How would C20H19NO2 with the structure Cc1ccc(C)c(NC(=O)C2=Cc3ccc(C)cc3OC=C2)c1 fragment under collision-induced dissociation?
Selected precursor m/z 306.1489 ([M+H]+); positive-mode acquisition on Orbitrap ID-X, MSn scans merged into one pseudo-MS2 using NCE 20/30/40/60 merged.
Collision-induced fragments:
strong (>30%): 128.0619 129.0697 185.0597 306.1488
medium (5-30%): 77.0385 78.0463 102.0463 106.0650 107.0728 122.0963 127.0541 145.0647 157.0646
weak (<5%): 51.0229 95.0490 103.0541 126.0463 131.0855 278.1542
